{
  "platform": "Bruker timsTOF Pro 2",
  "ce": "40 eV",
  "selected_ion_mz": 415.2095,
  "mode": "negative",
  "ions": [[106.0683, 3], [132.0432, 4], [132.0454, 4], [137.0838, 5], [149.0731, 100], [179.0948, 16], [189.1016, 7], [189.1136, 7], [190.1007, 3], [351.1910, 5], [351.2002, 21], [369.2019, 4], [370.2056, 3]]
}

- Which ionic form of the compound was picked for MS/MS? [M+HCOO]-
- What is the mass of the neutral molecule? 370.2117
- Report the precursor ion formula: C20H27N6O4-
- Which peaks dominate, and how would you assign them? 189.1016 C11H13N2O-, 179.0948 C8H11N4O-, 149.0731 C8H9N2O-
- Which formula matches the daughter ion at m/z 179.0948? C8H11N4O-
- Loss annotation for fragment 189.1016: C9H14N4O3
- Assigned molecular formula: C19H26N6O2
- How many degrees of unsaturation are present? 10
- Substructures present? amide, alcohol, aniline nitrogen, pyridine, pyrrolidine, pyrimidine
- Candidate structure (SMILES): CN(C)c1cc(N2CC(O)CC2CNC(=O)CCc2ccncc2)ncn1
